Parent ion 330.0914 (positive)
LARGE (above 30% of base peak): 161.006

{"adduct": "[M+H]+", "neutral_mass": "329.0834", "candidate_formulas": "C16H15N3O3S (+2.2 ppm), C17H8FN7 (+4.9 ppm), C18H13F2NO3 (-6.8 ppm); 71 CHNOPSFCl formulas within 10 ppm", "formula": "C16H15N3O3S", "rdbe": "11", "groups": "amide, benzene ring, morpholine, thiophene", "smiles": "C1COCC(c2nnc(C)o2)N1C(=O)c1csc2ccccc12", "instrument": "Bruker timsTOF Pro 2", "collision_energy": "20 eV", "ccs": "174.0"}
